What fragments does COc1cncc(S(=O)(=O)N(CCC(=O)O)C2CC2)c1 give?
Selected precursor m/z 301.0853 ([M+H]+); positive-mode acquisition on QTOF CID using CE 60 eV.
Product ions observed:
Large: 109.0531 [C6H7NO+]. Medium: 79.0420 [C5H5N+] 80.0499 [C5H6N+] 93.0219 [C5H3NO+] 108.0450 [C6H6NO+] 111.0004. Small: 70.0660 [C4H8N+] 78.0340 [C5H4N+] 94.0293 [C5H4NO+] 95.0369 [C5H5NO+] 112.9973 138.9950 [C5H3N2OS+].
CCS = 162.0
